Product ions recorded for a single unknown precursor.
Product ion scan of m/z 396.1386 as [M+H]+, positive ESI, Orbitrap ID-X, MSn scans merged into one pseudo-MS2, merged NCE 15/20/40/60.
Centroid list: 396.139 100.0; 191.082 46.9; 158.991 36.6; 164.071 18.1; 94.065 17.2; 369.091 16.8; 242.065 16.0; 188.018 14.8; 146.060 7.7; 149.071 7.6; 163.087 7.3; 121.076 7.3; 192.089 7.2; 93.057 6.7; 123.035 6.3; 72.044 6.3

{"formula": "C18H22FN3O4S", "smiles": "Cc1oc(C2CCN(S(=O)(=O)c3ccccc3F)CC2)nc1C(=O)N(C)C", "name": "2-[1-(2-FLUOROBENZENESULFONYL)PIPERIDIN-4-YL]-N,N,5-TRIMETHYL-1,3-OXAZOLE-4-CARBOXAMIDE"}
